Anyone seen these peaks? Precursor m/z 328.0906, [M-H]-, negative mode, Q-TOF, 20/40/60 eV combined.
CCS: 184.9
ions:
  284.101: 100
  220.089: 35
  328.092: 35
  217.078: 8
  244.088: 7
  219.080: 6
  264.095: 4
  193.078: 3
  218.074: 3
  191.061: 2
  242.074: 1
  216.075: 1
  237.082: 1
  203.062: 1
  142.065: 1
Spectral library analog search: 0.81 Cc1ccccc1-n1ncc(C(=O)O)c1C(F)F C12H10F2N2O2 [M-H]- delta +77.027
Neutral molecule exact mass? 329.0976
Formulas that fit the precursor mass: C17H13F2N3O2 (+0.9 ppm), C11H15N5O7 (+2.2 ppm), C10H10F3N9O (+5.6 ppm), C10H19NO11 (+6.3 ppm); 62 CHNOPSFCl formulas within 10 ppm
From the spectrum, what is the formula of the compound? C17H13F2N3O2
What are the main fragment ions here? 284.101 C16H12F2N3-, 264.095 C16H11FN3-, 244.088 C16H10N3-, 220.089 C14H10N3-
Losses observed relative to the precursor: CO2 (carbon dioxide) to 284.101
Sum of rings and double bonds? 12
Output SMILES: c1c(C=Cc2ccc3cc(C(=O)O)ccc3n2)cnn1CC(F)F
Can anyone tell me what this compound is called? 2-{2-[1-(2,2-difluoroethyl)-1H-pyrazol-4-yl]ethenyl}quinoline-6-carboxylic acid
